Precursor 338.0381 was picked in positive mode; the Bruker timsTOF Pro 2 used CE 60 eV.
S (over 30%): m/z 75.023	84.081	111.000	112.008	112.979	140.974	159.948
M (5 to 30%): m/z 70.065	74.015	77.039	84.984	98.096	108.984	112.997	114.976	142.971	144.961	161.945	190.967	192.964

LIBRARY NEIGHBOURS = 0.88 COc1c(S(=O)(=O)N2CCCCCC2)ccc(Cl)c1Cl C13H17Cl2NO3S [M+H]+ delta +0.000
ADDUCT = [M+H]+
NEUTRAL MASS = 337.0306
CANDIDATE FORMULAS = C13H17Cl2NO3S (+0.6 ppm), C11H19Cl2F2NS2 (+1.2 ppm), C7H15ClF2N5O2PS (-9.6 ppm); 106 CHNOPSFCl formulas within 10 ppm
FORMULA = C13H17Cl2NO3S
FRAGMENTS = 159.948 C6H2Cl2O+, 144.961 C6H3Cl2+, 111.000 C6H4Cl+, 98.096 C6H12N+, 84.081 C5H10N+
SMILES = COc1c(S(=O)(=O)N2CCCCC2C)ccc(Cl)c1Cl
